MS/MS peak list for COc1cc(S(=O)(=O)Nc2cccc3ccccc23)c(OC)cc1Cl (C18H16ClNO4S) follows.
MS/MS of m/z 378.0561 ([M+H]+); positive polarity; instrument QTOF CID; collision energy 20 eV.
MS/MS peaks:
mz,intensity
143.074,100
142.066,17
158.061,16
206.028,12
Collision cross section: 184.6
